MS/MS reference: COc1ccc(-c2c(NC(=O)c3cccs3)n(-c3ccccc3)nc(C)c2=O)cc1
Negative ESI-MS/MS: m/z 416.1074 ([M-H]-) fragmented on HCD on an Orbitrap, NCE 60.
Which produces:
- high, > 30 %: 207.0682,130.0292,82.9955 [C4H3S-]
- mid, 5–30 %: 241.0196,132.0211
- low, ≤ 5 %: 256.0424,41.9981 [CNO-]
